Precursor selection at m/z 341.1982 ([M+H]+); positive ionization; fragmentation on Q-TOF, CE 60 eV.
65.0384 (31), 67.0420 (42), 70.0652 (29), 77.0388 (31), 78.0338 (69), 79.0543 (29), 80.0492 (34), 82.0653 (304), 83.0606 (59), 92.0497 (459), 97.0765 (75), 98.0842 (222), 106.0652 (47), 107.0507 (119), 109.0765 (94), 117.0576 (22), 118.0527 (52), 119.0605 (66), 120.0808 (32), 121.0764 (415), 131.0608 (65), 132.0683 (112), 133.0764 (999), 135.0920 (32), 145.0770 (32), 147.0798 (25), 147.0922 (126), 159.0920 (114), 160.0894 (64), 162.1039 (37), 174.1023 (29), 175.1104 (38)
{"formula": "C19H24N4O2", "smiles": "CN1CCN(c2ncccc2CNC(=O)Cc2ccccc2O)CC1"}
